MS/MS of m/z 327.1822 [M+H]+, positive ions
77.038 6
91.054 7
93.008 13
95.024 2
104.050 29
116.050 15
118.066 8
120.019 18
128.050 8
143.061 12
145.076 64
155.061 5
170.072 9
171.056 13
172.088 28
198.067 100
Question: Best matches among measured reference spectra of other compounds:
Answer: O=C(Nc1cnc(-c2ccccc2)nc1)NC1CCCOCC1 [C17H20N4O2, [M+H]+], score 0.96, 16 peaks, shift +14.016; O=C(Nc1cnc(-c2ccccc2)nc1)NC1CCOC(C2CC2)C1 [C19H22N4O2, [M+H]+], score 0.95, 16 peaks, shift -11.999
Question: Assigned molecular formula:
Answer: C18H22N4O2
Question: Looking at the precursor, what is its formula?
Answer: C18H23N4O2+
Question: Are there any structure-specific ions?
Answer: 77.038 = phenyl
Question: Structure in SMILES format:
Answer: C1COCCC1C(C)NC(=O)Nc1cnc(-c2ccccc2)nc1
Question: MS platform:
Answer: Bruker timsTOF Pro 2
Question: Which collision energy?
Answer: 60 eV
Question: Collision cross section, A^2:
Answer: 189.0
